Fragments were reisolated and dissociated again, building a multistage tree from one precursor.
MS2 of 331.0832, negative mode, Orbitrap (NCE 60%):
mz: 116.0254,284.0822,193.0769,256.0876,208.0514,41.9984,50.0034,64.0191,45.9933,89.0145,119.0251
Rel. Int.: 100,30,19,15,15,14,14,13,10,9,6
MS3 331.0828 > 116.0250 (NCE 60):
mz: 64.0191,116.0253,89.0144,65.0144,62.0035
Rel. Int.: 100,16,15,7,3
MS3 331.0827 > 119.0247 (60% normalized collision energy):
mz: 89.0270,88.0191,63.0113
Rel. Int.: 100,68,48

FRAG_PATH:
C18H11N4O3- -(C12H9NO3)-> C6H2N3-
C18H11N4O3- -(C12H8N2O2)-> C6H3N2O-
Question: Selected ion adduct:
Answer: [M-H]-
Question: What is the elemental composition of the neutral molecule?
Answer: C18H12N4O3
Question: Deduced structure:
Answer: c1([N+](=O)[O-])ccc(Nc2ccccc2-c2ccccc2)c2nonc12
Question: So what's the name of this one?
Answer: 10074-G5
